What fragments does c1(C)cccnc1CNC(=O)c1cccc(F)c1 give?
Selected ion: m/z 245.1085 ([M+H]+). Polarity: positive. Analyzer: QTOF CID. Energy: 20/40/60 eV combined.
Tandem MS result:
strong (>30%): 95.0298 106.0659 123.0254 227.0988 245.1092
medium (5-30%): 74.0157 75.0237 77.0392 79.0547
weak (<5%): 113.0405 124.0764
